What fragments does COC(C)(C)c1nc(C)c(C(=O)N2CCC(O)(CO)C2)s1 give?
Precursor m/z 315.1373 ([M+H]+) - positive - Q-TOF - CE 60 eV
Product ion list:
70.9964 221
73.0117 113
77.0393 82
82.0668 85 <C5H8N+>
85.0116 904
86.0246 242 <C3H4NO2+>
94.0657 65 <C6H8N+>
98.0065 80 <C4H4NS+>
100.0225 86 <C4H6NS+>
104.0501 160
109.0772 106
111.0270 151
112.0228 69
126.0015 165 <C5H4NOS+>
138.0378 351 <C7H8NS+>
139.0455 108 <C7H9NS+>
140.0536 999 <C7H10NS+>
153.0611 56 <C8H11NS+>
166.0329 481 <C8H8NOS+>
